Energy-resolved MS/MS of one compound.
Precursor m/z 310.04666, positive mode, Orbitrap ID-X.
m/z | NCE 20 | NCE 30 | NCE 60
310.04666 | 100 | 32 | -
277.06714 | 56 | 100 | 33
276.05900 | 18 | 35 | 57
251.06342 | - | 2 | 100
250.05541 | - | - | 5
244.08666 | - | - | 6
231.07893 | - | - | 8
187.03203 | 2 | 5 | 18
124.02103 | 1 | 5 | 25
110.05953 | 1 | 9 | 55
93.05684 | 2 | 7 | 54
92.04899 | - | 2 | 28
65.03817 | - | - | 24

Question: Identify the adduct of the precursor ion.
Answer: [M+H]+
Question: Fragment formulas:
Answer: 187.03203 C10H7N2S+, 124.02103 C6H6NS+, 93.05684 C6H7N+, 92.04899 C6H6N+
Question: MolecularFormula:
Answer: C16H11N3S2
Question: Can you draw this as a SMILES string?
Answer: N#Cc1ccc(-c2cccs2)nc1SCc1ccccn1
Question: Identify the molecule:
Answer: 2-[(2-pyridinylmethyl)sulfanyl]-6-(2-thienyl)nicotinonitrile
